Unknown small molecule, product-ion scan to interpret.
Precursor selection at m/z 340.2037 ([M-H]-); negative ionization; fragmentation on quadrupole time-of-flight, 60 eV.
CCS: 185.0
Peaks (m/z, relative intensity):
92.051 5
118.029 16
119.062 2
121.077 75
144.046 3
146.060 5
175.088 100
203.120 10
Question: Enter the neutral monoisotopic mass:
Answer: 341.2103
Question: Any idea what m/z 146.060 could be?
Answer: C9H8NO-
Question: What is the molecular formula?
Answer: C20H27N3O2
Question: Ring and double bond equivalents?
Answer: 9
Question: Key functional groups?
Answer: amide; urea; benzene ring
Question: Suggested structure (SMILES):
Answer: O=C(NCc1cccc(NC(=O)C2CCC2)c1)NCC1CC=CCC1
